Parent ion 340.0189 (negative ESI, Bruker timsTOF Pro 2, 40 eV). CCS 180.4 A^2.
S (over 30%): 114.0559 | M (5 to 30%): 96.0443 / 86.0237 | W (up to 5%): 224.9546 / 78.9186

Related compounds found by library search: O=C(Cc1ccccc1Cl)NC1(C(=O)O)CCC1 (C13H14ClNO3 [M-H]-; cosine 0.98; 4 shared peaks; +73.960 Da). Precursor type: [M-H]-. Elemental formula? C14H16BrNO4. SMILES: COc1ccc(Br)c(CC(=O)NC2(C(=O)O)CCC2)c1. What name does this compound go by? 1-[2-(2-bromo-5-methoxyphenyl)acetamido]cyclobutane-1-carboxylic acid.
